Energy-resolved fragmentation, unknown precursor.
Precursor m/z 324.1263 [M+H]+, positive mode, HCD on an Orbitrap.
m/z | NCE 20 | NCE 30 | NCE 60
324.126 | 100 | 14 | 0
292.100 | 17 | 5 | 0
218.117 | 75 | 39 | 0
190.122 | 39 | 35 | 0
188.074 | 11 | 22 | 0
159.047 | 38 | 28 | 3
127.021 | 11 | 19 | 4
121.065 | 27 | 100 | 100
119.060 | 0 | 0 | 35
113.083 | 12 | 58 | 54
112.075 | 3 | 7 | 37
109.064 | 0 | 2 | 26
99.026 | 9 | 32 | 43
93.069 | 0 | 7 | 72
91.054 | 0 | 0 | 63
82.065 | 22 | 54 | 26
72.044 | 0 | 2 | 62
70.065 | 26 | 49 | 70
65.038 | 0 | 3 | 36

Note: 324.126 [C16H22NO4S+] is the top peak at low CE, replaced by 121.065 [C8H9O+] once the energy is high.
{"formula": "C16H21NO4S", "smiles": "COC(=O)CSC1CCN(C(=O)COc2ccc(C)cc2)C1"}
